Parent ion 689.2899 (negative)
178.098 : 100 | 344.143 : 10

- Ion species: [2M-H]-
- Which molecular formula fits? C18H20FN3O3
- Precursor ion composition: C36H39F2N6O6-
- Putative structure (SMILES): O=C(NCC(C(=O)O)c1ccc(F)cc1)c1ccnn1C1CCCC1
- MS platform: Bruker timsTOF Pro 2
- CE: 40 eV
- CCS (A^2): 263.6
